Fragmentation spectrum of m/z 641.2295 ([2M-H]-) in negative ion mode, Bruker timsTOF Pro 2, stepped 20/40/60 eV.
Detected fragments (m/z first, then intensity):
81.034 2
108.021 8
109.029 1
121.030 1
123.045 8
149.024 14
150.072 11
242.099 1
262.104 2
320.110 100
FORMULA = C17H17F2NO3
FRAGMENTS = 320.110 C17H16F2NO3-; 150.072 C9H9FN-; 149.024 C8H5O3-
SMILES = CC(CNC(=O)COc1ccccc1O)c1ccc(F)cc1F
